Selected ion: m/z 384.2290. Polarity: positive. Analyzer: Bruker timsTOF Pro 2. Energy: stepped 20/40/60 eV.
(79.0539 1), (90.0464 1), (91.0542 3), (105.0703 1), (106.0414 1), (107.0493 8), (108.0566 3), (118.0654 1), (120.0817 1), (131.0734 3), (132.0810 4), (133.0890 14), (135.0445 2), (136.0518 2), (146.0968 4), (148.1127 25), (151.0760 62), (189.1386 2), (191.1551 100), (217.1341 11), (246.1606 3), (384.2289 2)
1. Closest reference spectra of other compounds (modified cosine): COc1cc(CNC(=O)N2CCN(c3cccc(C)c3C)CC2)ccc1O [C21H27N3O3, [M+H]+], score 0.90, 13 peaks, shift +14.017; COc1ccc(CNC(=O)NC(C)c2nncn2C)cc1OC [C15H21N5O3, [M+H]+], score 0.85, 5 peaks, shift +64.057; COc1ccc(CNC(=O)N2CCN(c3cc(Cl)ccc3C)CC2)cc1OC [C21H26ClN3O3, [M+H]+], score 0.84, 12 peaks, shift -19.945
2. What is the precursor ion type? [M+H]+
3. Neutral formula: C22H29N3O3
4. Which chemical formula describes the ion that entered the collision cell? C22H30N3O3+
5. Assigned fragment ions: 217.1341 C13H17N2O+; 191.1551 C12H19N2+; 151.0760 C9H11O2+; 148.1127 C10H14N+; 146.0968 C10H12N+; 133.0890 C9H11N+; 132.0810 C9H10N+; 107.0493 C7H7O+
6. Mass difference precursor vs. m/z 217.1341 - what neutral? C9H13NO2
7. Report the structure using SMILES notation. COc1ccc(CNC(=O)N2CCN(c3cccc(C)c3C)CC2)cc1OC
